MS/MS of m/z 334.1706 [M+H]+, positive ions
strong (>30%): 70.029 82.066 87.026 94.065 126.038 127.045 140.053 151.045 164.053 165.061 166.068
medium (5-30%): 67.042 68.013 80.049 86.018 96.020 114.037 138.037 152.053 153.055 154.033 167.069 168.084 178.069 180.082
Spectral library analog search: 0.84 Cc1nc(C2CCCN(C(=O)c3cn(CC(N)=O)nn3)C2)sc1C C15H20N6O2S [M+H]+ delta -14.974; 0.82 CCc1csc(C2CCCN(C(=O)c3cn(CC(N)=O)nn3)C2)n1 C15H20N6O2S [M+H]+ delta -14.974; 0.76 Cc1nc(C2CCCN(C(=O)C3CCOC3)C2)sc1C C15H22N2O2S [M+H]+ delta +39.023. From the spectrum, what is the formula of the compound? C16H23N5OS. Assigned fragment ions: 164.053 C9H10NS+, 140.053 C7H10NS+, 127.045 C6H9NS+, 126.038 C6H8NS+, 70.029 C3H4NO+. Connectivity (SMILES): Cc1nc(C2CCCN(C(=O)c3cn(C(C)C)nn3)C2)sc1C. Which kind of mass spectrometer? Bruker timsTOF Pro 2. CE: 60 eV. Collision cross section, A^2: 179.0.
